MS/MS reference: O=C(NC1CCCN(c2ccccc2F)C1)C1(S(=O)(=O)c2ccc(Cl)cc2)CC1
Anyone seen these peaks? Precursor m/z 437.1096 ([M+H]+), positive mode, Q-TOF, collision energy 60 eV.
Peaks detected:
      m/z   rel_int
 178.1030       100
 122.0405        94
 150.0716        58
 124.0561        42
 136.0560        41
 138.9949        24
 176.0874        16
 148.0561        15
  95.0297        11
 110.9998        10
 122.0968         9
 109.0451         8
 163.0793         8
 116.0623         8
 162.0715         5
 110.0496         5
 115.0550         4
 135.0483         4
  77.0395         4
 130.0654         4
CCS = 204.0
